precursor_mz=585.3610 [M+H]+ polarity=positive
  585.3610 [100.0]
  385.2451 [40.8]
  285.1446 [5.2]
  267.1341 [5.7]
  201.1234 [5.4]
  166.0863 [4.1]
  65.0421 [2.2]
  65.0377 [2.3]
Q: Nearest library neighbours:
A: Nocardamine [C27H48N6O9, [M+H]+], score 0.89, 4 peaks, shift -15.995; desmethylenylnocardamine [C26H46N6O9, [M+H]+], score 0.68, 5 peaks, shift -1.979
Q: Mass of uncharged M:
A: 584.3534
Q: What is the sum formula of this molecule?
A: C27H48N6O8
Q: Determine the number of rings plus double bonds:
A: 7
Q: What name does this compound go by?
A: dehydroxynocardamine
Q: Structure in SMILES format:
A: O=C1CCC(=O)NCCCCCN(O)C(=O)CCC(=O)NCCCCCN(O)C(=O)CCC(=O)NCCCCCN1
Q: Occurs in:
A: Streptomyces lividans
Q: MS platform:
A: Orbitrap ID-X
Q: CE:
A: NCE 20
